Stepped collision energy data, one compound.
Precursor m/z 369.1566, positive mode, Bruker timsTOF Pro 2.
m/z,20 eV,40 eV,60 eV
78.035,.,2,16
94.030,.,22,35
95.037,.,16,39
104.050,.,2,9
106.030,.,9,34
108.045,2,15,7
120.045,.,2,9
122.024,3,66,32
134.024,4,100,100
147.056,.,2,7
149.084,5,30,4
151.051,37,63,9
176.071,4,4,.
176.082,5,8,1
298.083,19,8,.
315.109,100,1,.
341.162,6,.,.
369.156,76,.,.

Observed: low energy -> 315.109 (C15H15N4O4+) base peak; high energy -> 134.024 (C7H4NO2+) base peak.
Which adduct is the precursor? [M+H]+
Determine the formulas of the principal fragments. 315.109 C15H15N4O4+; 298.083 C15H12N3O4+; 151.051 C7H7N2O2+; 134.024 C7H4NO2+; 122.024 C6H4NO2+; 108.045 C6H6NO+; 106.030 C6H4NO+; 94.030 C5H4NO+
Which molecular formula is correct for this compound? C19H20N4O4
Structural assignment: NC(=O)c1ncoc1C1C2CC1N(C(=O)c1ccnc(OC3CCC3)c1)C2
